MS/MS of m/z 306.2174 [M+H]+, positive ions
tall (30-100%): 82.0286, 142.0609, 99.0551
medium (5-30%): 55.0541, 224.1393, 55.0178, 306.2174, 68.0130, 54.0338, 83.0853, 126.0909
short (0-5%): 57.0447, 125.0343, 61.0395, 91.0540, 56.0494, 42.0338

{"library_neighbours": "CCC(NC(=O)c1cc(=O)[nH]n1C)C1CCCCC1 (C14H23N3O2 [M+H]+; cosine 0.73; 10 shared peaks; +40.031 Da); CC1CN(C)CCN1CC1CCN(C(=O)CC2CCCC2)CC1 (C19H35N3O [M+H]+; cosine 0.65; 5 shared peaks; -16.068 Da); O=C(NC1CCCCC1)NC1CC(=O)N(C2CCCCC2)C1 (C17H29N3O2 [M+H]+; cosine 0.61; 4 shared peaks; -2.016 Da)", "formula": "C17H27N3O2", "smiles": "CNc1cc(=O)n(C2CCCCC2)c(=O)n1C1CCCCC1", "instrument": "Orbitrap ID-X, MSn scans merged into one pseudo-MS2", "collision_energy": "stepped or merged NCE 20/30/40/60"}
